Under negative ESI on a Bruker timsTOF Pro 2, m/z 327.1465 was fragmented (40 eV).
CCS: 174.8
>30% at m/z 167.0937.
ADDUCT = [M-H]-
FORMULA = C17H20N4O3
FRAGMENTS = 167.0937 C7H11N4O-
SMILES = O=C(Cc1ccc2c(c1)CCO2)N1CCCC(c2nc(=O)[nH][nH]2)C1
NAME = 5-{1-[2-(2,3-dihydro-1-benzofuran-5-yl)acetyl]piperidin-3-yl}-2,3-dihydro-1H-1,2,4-triazol-3-one
